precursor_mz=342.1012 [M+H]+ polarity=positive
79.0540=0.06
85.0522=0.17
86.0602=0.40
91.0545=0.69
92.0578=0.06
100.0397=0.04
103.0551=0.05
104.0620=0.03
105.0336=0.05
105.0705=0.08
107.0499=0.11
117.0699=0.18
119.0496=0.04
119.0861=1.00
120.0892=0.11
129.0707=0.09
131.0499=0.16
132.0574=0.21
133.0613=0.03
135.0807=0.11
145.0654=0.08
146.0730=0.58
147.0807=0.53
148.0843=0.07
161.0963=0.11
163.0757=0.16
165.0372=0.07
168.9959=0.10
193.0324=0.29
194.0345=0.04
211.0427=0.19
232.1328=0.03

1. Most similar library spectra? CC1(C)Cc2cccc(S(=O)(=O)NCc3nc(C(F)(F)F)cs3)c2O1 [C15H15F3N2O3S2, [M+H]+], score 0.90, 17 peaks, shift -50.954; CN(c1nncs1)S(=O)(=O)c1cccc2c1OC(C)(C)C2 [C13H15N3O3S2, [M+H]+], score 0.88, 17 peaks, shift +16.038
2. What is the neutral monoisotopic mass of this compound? 341.0933
3. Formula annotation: C15H19NO6S
4. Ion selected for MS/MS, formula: C15H20NO6S+
5. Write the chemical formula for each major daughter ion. 147.0807 C10H11O+; 146.0730 C10H10O+; 119.0861 C9H11+; 91.0545 C7H7+; 86.0602 C4H8NO+
6. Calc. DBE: 7
7. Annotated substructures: carboxylic acid, sulfonamide, benzene ring, morpholine
8. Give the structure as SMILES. CC1(C)Cc2cccc(S(=O)(=O)N3CCOC(C(=O)O)C3)c2O1
9. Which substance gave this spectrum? 4-[(2,2-dimethyl-2,3-dihydro-1-benzofuran-7-yl)sulfonyl]morpholine-2-carboxylic acid
10. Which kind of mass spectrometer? Bruker timsTOF Pro 2
11. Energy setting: 40 eV
12. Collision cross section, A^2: 168.4
